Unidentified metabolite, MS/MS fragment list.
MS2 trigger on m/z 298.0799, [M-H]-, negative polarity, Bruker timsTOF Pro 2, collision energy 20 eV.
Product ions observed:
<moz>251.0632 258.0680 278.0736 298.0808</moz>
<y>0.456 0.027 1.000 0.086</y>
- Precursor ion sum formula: C16H10F2N3O-
- m/z 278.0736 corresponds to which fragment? C16H9FN3O-
- Write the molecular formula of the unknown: C16H11F2N3O
- Ring/double-bond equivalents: 12
- Structure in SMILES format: O=C(Nc1ccc(F)cc1F)c1cccc(-n2cccn2)c1
